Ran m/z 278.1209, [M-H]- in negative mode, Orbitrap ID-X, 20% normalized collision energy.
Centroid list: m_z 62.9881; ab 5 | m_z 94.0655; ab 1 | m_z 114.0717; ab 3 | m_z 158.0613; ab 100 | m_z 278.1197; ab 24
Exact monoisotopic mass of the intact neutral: 279.1282. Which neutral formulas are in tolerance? C12H19F2NO4 (-0.1 ppm), C15H18FNO3 (+4.0 ppm), C15H21NO2S (-4.0 ppm); 8 CHNOPSFCl formulas within 5 ppm. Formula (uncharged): C12H19F2NO4. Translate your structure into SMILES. CC(C)(C)OC(=O)N1CCC(C)(C(=O)O)C(F)(F)C1.
